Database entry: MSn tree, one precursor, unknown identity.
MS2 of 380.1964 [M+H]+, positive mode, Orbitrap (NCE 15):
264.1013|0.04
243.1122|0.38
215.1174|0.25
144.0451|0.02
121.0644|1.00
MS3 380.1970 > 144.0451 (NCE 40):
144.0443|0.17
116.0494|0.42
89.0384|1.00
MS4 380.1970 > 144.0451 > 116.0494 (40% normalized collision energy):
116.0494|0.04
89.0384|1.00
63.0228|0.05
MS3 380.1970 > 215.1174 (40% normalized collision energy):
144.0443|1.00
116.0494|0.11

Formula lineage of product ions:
C22H26N3O3+ -(C13H20N2O2)-> C9H6NO+ -(CO)-> C8H6N+
C22H26N3O3+ -(C9H11NO2)-> C13H15N2O+
{"formula": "C22H25N3O3", "smiles": "COc1ccc(CNC(=O)C(NC(=O)c2cc3ccccc3[nH]2)C(C)C)cc1", "name": "EiM08-08769"}
